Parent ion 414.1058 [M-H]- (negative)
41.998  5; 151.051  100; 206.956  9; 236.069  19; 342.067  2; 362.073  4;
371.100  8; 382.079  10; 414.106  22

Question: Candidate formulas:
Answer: C15H18FN5O8 (-2.1 ppm), C21H16F3N3O3 (-3.1 ppm), C12H18N9O6P (+3.2 ppm), C13H17F4N5O6 (+3.8 ppm); 101 CHNOPSFCl formulas within 5 ppm
Question: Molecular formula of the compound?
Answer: C21H16F3N3O3
Question: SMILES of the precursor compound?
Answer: c1(-c2ccc(NC(=O)NC(=O)c3cnccc3OC)cc2C(F)(F)F)ccccc1
Question: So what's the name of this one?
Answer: S1P1 Agonist III
Question: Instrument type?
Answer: Orbitrap ID-X
Question: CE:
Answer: NCE 15%
